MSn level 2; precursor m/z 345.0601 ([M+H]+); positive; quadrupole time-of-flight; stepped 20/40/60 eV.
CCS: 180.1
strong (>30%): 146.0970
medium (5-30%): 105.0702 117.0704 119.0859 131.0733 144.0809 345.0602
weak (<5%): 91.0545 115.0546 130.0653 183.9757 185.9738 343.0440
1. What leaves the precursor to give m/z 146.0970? C7H6BrNO
2. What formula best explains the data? C17H17BrN2O
3. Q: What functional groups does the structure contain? amide; tertiary amine; benzene ring; aryl bromide
4. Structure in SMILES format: c12ccccc1CN(CC(=O)Nc1cccc(Br)c1)CC2
